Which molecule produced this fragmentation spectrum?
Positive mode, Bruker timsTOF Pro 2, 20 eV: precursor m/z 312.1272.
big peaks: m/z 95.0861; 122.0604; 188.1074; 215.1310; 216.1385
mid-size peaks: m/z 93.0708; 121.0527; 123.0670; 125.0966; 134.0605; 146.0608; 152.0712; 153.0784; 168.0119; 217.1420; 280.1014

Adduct [M+H-H2O]+ -> M = 312.1272 + 17.0033 = 329.1305 Da
My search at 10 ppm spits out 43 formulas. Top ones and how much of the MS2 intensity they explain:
C14H21FN3O3P +0.1 ppm, 93%
C15H21ClFN3O2 -0.4 ppm, 89%
C15H23NO5S +2.4 ppm, 93%
C17H20N3O2P +3.6 ppm, 87%
C15H20FNO6 +9.2 ppm, 87%
Result: C15H23NO5S (+2.4 ppm, RDBE 5). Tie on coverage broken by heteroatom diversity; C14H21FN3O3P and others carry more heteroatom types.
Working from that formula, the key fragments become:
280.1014 C14H18NO3S+, loss of methanol (CH4O)
125.0966 C8H13O+, loss of C7H9NO3S
122.0604 C7H8NO+, loss of C8H14O3S
121.0527 C7H7NO+, loss of C8H15O3S
95.0861 C7H11+, loss of C8H11NO4S
Q: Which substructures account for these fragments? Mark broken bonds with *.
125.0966 *CC(OC)C1CCCC1
95.0861 *CC(*)C1CCCC1
Answer: C15H23NO5S, COC(CS(=O)(=O)Nc1c(O)cccc1CO)C1CCCC1
